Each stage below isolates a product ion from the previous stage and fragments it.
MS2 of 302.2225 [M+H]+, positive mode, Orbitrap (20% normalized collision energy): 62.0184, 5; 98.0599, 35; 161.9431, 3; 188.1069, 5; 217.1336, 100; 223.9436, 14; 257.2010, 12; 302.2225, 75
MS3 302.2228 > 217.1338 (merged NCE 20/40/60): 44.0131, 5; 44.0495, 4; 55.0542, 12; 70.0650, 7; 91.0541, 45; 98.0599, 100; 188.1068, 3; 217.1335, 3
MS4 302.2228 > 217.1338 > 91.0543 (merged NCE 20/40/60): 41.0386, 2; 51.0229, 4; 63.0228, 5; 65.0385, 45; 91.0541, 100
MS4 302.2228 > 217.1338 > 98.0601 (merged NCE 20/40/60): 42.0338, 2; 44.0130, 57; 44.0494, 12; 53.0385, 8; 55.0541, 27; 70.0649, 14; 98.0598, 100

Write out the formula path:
C18H28N3O+ -(C5H11N)-> C13H17N2O+ -(C6H10N2O)-> C7H7+
C18H28N3O+ -(C5H11N)-> C13H17N2O+ -(C8H9N)-> C5H8NO+
{"formula": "C18H27N3O", "smiles": "NC(=O)C1(N2CCCCC2)CCN(Cc2ccccc2)CC1"}
